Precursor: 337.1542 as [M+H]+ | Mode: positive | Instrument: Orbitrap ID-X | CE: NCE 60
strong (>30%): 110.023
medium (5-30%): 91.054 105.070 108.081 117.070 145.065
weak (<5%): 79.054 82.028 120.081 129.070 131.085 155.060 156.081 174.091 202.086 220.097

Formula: C20H20N2O3
Smiles: Cc1cccc(NC(=O)CN2C(=O)C3C4C=CC(C5CC45)C3C2=O)c1
